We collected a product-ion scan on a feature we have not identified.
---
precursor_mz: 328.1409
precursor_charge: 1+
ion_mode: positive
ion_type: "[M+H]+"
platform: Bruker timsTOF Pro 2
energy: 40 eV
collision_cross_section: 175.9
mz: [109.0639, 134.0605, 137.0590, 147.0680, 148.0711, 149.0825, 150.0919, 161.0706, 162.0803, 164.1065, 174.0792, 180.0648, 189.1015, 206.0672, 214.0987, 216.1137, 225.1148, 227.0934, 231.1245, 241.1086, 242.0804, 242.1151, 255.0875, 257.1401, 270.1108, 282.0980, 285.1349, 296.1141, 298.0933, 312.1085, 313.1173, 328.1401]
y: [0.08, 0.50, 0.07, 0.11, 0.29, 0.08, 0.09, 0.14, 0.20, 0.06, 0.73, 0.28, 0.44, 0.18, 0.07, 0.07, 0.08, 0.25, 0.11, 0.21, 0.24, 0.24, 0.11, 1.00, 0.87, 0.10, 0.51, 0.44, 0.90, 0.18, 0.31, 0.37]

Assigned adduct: [M+H]+. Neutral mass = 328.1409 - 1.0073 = 327.1336 Da.
How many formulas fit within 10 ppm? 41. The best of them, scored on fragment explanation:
C16H17N5O3 +1.5 ppm, 98%
C13H18FN5O4 -2.0 ppm, 96%
C14H22N3O4P -3.6 ppm, 97%
C10H18N9O2P +4.6 ppm, 100%
Candidate C16H17N5O3 preferred (+1.5 ppm, RDBE 11); candidates such as C10H18N9O2P achieve the same coverage only with more heteroatom kinds.
Going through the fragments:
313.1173 C15H15N5O3+, loss of a methyl radical (CH3)
312.1085 C15H14N5O3+, loss of CH4
298.0933 C14H12N5O3+, loss of C2H6
296.1141 C15H14N5O2+, loss of methanol (CH4O)
282.0980 C14H12N5O2+, loss of C2H6O
206.0672 C8H8N5O2+, loss of C8H10O
150.0919 C9H12NO+, loss of C7H6N4O2
147.0680 C7H7N4+, loss of C9H11NO3
134.0605 C8H8NO+, loss of C8H10N4O2
Matched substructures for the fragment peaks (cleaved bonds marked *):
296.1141 *c1ccc(C)cc1N1CCn2c1nc1c2c(=O)[nH]c(=O)n1C
206.0672 *N1CCn2c1nc1c2c(=O)[nH]c(=O)n1C
150.0919 *CN(*)c1cc(C)ccc1OC
134.0605 *N(*)c1cc(C)ccc1OC
The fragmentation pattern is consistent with COc1ccc(C)cc1N1CCn2c1nc1c2c(=O)[nH]c(=O)n1C, formula C16H17N5O3.
